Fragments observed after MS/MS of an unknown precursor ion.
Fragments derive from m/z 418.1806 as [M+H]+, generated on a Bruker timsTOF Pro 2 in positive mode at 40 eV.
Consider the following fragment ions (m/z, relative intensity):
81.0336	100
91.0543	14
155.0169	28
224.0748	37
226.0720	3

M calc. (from [M+H]+): 418.1806 - 1.0073 = 417.1733 Da
Within 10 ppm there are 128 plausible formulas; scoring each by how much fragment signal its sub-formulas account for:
C14H27N9O2S2 +1.0 ppm, 100%
C19H21F2N7O2 +2.0 ppm, 100%
C21H27N3O4S +2.6 ppm, 100%
Coverage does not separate C21H27N3O4S from C14H27N9O2S2; the formula is C21H27N3O4S (+2.6 ppm, RDBE 10).
Identify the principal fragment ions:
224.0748 C11H14NO2S+, loss of C10H14N2O2
155.0169 C7H7O2S+, loss of C14H21N3O2
91.0543 C7H7+, loss of C14H21N3O4S
81.0336 C5H5O+, loss of C16H23N3O3S
Matched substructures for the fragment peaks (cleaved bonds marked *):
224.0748 *C1CCCN1S(=O)(=O)c1ccc(C)cc1
155.0169 *S(=O)(=O)c1ccc(C)cc1
91.0543 *c1ccc(C)cc1
81.0336 *Cc1ccco1
Result: 1-[(furan-2-yl)methyl]-4-[(2S)-1-(4-methylbenzenesulfonyl)pyrrolidine-2-carbonyl]piperazine | C21H27N3O4S | Cc1ccc(S(=O)(=O)N2CCCC2C(=O)N2CCN(Cc3ccco3)CC2)cc1
